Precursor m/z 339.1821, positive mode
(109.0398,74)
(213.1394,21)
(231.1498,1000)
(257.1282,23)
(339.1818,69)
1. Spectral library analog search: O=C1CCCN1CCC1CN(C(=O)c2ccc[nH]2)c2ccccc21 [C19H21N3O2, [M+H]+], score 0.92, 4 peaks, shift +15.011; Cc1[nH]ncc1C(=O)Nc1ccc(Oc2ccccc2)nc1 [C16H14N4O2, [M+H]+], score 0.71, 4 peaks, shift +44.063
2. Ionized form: [M+H]+
3. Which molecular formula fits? C19H22N4O2
4. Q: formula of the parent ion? C19H23N4O2+
5. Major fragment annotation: 231.1498 C14H19N2O+, 109.0398 C5H5N2O+
6. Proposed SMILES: Cc1[nH]ncc1C(=O)N1CC(CCN2CCCC2=O)c2ccccc21
7. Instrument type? Bruker timsTOF Pro 2
8. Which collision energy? 20 eV
9. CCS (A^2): 174.2
